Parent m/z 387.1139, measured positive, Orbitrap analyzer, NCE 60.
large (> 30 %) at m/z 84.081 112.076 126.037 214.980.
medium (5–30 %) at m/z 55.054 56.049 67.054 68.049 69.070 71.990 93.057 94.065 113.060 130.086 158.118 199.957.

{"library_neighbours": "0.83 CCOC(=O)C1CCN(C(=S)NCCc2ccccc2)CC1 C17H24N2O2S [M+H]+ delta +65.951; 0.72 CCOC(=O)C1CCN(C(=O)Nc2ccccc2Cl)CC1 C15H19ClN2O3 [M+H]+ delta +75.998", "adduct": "[M+H]+", "formula": "C17H23ClN2O4S", "precursor_ion": "C17H24ClN2O4S+", "fragments": "126.037 C6H8NS+; 112.076 C6H10NO+; 84.081 C5H10N+; 71.990 C2H2NS+; 69.070 C5H9+", "name": "ethyl 1-[(4-chloro-2,5-dimethoxyphenyl)carbamothioyl]piperidine-4-carboxylate", "smiles": "CCOC(=O)C1CCN(C(=S)Nc2cc(OC)c(Cl)cc2OC)CC1"}
